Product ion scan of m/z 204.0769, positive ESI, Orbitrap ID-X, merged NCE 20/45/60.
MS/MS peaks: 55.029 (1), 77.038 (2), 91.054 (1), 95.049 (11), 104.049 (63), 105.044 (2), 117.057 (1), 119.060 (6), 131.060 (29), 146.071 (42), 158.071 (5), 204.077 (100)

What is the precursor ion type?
[M+H]+
Exact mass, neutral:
203.0695
Formula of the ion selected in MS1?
C10H10N3O2+
Determine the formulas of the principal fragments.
158.071 C9H8N3+, 146.071 C8H8N3+
Ion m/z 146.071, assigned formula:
C8H8N3+
Can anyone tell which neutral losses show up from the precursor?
CH2O2 (formic acid (or H2O + CO)) to 158.071
Class-specific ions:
77.038 = phenyl
Anyone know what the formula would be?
C10H9N3O2
What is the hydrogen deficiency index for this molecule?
8
Which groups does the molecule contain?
carboxylic acid, benzene ring
Proposed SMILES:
O=C(O)Cn1cnc(-c2ccccc2)n1
